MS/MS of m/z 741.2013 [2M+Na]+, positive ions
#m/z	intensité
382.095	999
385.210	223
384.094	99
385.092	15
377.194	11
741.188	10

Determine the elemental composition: C16H17N5O3S
Instrument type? Bruker timsTOF Pro 2
Collision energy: 20 eV
CCS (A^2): 258.5
